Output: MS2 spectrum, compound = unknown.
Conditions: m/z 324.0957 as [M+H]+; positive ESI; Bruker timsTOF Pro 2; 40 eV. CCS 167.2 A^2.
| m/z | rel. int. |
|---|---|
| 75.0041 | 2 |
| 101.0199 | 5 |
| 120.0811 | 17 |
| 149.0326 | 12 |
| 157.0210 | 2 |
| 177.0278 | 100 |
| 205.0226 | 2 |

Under [M+H]+, neutral M equals 324.0957 - 1.0073 = 323.0884 Da.
Only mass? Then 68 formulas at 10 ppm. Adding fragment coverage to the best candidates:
C15H12F3N3O2 +0.8 ppm, 100%
C8H12F3N9S -1.3 ppm, 100%
C12H13F4N3O3 -2.7 ppm, 100%
C10H13ClF3N7 +3.5 ppm, 100%
Both C15H12F3N3O2 and C8H12F3N9S account for the product ions equally. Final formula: C15H12F3N3O2 (+0.8 ppm, RDBE 10).
Peak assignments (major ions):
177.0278 C6H4F3N2O+, loss of C9H9NO
149.0326 C5H4F3N2+, loss of C10H9NO2
120.0811 C8H10N+, loss of C7H3F3N2O2
Suggested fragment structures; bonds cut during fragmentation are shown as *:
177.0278 *Cn1nc(C(F)(F)F)ccc1=O
120.0811 *N1CCc2ccccc21
Output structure O=C(Cn1nc(C(F)(F)F)ccc1=O)N1CCc2ccccc21, formula C15H12F3N3O2.
